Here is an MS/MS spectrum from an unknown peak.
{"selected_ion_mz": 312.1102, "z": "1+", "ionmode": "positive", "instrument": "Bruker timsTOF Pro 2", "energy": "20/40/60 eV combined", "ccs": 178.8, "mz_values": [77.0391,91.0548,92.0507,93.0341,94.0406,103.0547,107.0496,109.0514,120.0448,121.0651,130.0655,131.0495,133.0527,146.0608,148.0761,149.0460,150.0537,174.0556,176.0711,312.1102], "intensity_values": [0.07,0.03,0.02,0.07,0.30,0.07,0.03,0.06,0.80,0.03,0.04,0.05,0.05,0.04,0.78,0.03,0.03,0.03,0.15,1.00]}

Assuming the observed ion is [M+H]+, M is 312.1102 - 1.0073 = 311.1029 Da.
formula_candidates=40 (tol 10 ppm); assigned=C15H13N5O3; error=+3.5 ppm; rdbe=12
The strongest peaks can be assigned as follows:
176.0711 C10H10NO2+, loss of C5H4N4O
148.0761 C9H10NO+, loss of C6H4N4O2
120.0448 C7H6NO+, loss of C8H8N4O2
103.0547 C8H7+, loss of C7H7N5O3
77.0391 C6H5+, loss of C9H9N5O3; phenyl
Likely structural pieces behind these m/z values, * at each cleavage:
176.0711 *CN1C(=O)C(C)Oc2ccccc21
77.0391 *c1ccccc1*
Structure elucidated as C1(=O)C(C)Oc2ccccc2N1Cc1nc(-c2ncc[nH]2)no1; its formula is C15H13N5O3.
